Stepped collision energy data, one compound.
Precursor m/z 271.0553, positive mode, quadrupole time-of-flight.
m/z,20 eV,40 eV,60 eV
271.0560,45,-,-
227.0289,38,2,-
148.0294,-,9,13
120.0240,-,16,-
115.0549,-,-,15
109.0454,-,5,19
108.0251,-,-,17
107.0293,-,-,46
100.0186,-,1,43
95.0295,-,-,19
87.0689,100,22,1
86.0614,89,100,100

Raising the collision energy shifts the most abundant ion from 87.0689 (C4H9NO+) to 86.0614 (C4H8NO+).
Which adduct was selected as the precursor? [M+H]+. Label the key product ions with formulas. 227.0289 C9H8FN2O2S+, 120.0240 C7H3FN+, 109.0454 C7H6F+, 100.0186 C7H2N+, 95.0295 C6H4F+, 87.0689 C4H9NO+, 86.0614 C4H8NO+. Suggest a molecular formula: C11H11FN2O3S. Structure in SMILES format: N#Cc1c(F)cccc1S(=O)(=O)N1CCOCC1.
